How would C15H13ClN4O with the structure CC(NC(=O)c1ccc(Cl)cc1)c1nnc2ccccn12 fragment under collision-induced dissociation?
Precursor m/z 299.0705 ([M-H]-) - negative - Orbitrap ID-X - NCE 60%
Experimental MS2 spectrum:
41.0143:208 41.9984:45 50.0035:98 64.0192:83 67.0301:70 91.0303:490 118.0414:999 172.0397:94
